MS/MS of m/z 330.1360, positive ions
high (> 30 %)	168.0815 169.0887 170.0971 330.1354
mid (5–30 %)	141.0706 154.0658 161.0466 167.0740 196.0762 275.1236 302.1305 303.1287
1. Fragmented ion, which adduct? [M+H]+
2. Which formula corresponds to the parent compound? C19H15N5O
3. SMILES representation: Cc1ccc(-c2cncc(C(=O)Nc3cnc4[nH]ncc4c3)c2)cc1
4. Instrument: Bruker timsTOF Pro 2
5. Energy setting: 40 eV
6. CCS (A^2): 188.1
